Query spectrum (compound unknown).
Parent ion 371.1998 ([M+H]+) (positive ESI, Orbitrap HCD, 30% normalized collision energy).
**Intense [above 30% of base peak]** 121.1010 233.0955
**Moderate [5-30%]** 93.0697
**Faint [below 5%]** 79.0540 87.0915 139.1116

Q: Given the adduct [M+H]+, what is the neutral mass? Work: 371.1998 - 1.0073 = 370.1925 Da.
32 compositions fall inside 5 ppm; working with C18H30N2O4S (-0.3 ppm; RDBE 5).
MS2 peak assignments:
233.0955 C9H17N2O3S+, loss of C9H14O
139.1116 C9H15O+, loss of C9H16N2O3S
121.1010 C9H13+, loss of C9H18N2O4S
93.0697 C7H9+, loss of C11H22N2O4S
87.0915 C4H11N2+, loss of C14H20O4S
79.0540 C6H7+, loss of C12H24N2O4S
The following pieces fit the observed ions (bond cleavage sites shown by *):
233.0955 *N1CCN(C(=O)C2CCS(=O)(=O)C2)CC1
139.1116 *C(=O)CCC1CCCCC1
87.0915 *N1CCN(*)CC1
Structure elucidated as O=C(CCC1CCCCC1)N1CCN(C(=O)C2CCS(=O)(=O)C2)CC1; its formula is C18H30N2O4S.
